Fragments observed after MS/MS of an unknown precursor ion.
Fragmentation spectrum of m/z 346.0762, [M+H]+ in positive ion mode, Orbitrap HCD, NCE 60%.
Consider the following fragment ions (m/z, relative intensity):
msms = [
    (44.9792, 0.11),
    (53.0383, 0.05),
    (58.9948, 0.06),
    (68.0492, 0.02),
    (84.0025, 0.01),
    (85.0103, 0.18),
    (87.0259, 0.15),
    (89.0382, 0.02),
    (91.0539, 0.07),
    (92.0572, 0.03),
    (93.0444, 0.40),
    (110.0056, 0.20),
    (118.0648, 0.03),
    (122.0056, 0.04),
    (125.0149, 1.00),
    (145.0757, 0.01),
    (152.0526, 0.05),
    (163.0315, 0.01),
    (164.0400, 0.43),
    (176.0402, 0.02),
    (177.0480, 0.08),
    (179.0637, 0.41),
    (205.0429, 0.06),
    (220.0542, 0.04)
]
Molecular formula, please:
C17H16ClN3OS
Compound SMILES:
CCc1nc(-n2cccc2)sc1C(=O)NCc1ccccc1Cl
